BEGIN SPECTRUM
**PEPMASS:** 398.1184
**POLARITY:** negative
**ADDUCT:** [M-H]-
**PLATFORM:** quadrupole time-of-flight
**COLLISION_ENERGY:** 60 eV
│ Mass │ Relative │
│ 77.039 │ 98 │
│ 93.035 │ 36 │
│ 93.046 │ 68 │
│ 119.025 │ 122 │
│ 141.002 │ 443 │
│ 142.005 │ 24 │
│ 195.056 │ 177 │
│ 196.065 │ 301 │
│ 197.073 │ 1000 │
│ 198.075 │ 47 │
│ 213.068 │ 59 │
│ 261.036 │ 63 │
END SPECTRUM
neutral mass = 399.1253
precursor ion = C20H20N3O4S-
fragments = 197.073 C12H9N2O-, 195.056 C12H7N2O-, 141.002 C6H5O2S-, 119.025 C6H3N2O-, 93.046 C5H5N2-, 93.035 C6H5O-, 77.039 C6H5-
formula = C20H21N3O4S
rdbe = 12
groups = amide, alcohol, sulfonamide, benzene ring, pyridine, pyrrolidine
smiles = O=C(Nc1ccccn1)c1cccc(S(=O)(=O)N2CC3CC4CC3C2C4O)c1
